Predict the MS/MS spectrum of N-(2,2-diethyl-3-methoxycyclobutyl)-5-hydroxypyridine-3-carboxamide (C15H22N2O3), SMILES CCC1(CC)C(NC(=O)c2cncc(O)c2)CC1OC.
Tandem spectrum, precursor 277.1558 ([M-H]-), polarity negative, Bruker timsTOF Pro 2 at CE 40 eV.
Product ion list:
          MZ         RA %   assignment
    229.0970            4  C13H13N2O2-
    219.1123           38  C12H15N2O2-
    164.0498           15
    163.0519          100    C8H7N2O2-
    134.0246            4     C7H4NO2-
     94.0299          100      C5H4NO-
     92.0500            7
